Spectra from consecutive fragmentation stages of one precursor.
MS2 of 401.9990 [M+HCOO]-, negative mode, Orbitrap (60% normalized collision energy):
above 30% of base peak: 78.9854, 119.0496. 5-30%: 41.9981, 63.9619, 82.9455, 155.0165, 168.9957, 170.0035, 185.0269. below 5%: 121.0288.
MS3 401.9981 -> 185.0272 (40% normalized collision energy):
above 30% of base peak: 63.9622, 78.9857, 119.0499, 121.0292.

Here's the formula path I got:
C13H15Cl2FNO6S- -(C5H6Cl2FNO3)-> C8H9O3S-
Molecular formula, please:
C12H14Cl2FNO4S
Which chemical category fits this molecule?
Benzenoids > Benzene and substituted derivatives > Benzenesulfonyl compounds
Identify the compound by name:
Florfenicol
Any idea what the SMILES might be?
CS(=O)(=O)c1ccc(C(O)C(CF)NC(=O)C(Cl)Cl)cc1
